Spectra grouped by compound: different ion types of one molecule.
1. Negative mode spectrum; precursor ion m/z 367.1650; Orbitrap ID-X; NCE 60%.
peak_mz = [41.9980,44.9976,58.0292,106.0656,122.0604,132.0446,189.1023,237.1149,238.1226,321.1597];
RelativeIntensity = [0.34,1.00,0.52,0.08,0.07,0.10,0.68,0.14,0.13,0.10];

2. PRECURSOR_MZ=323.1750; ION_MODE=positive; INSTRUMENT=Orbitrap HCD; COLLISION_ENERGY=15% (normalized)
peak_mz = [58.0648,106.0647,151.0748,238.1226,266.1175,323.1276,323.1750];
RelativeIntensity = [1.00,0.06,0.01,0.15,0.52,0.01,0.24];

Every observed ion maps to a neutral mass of 322.1668 from 367.1650 as [M+HCOO]-; 322.1677 from 323.1750 as [M+H]+.
Top-ranked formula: C20H22N2O2. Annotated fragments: from the [M+HCOO]- precursor, 238.1226 C16H16NO-, 189.1023 C11H13N2O-, 132.0446 C8H6NO-, 58.0292 C2H4NO-, 41.9980 CNO-. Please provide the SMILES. O=C(CCc1ccccc1)Nc1ccc(CC(=O)NC2CC2)cc1.
